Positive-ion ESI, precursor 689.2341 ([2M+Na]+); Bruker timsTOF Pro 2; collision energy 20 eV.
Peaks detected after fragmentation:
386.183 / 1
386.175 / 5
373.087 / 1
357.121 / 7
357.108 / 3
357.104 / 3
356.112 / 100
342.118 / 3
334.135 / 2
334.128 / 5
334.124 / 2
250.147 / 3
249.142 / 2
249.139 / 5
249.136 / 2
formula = C18H15N5O2
fragments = 356.112 C18H15N5NaO2+
